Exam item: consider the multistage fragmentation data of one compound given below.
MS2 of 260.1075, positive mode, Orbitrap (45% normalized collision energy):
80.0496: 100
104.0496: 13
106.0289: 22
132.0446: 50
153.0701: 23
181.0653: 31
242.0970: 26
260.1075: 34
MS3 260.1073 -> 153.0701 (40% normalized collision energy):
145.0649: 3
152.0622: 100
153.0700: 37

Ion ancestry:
C18H14NO+ -(C6H5NO)-> C12H9+
adduct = [M+H]+
formula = C18H13NO
smiles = O=C(C=Cc1ccc2ccccc2c1)c1cccnc1
